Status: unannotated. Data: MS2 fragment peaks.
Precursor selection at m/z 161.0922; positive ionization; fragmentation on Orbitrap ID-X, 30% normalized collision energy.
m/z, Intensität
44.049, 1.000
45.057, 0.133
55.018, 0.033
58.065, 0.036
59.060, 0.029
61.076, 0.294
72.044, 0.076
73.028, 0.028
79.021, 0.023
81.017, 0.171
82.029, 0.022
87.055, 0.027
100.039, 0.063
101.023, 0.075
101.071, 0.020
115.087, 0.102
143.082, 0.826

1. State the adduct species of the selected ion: [M+H]+
2. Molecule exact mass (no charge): 160.0848
3. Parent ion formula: C6H13N2O3+
4. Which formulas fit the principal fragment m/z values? 143.082 C6H11N2O2+; 61.076 C2H9N2+; 44.049 C2H6N+
5. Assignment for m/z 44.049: C2H6N+
6. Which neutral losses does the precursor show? H2O (water) to 143.082
7. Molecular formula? C6H12N2O3
8. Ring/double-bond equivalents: 2
9. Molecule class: Fatty acids and conjugates
10. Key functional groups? carboxylic acid, amide
11. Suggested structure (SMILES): CN(C)NC(=O)CCC(=O)O
12. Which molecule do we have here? Daminozide
